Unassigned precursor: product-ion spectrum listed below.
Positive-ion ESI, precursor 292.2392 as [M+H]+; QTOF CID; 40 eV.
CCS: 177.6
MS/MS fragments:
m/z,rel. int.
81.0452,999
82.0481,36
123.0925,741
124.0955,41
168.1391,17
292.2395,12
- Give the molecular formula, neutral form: C17H29N3O
- Annotated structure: CC(C)n1ccc(CN2CCC(C3CCOCC3)CC2)n1
